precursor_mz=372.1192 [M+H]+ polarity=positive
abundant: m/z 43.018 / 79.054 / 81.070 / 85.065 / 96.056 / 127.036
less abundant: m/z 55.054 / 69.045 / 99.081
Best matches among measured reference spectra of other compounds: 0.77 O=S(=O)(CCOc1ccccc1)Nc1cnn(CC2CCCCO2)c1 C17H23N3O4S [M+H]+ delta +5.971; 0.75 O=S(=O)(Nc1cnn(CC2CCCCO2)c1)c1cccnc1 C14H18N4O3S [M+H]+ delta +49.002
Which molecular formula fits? C16H19F2N3O3S
State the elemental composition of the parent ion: C16H20F2N3O3S+
Any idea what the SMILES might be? O=S(=O)(Cc1cc(F)ccc1F)Nc1cnn(CC2CCCCO2)c1
MS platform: Orbitrap ID-X
Energy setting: 60% (normalized)
